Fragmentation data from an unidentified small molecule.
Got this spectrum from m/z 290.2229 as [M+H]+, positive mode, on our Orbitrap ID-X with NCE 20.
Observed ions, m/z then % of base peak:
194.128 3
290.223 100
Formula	C17H27N3O
Smiles	CN(CC1CCCCC1)C(=O)Cn1cc(C2CCC2)cn1
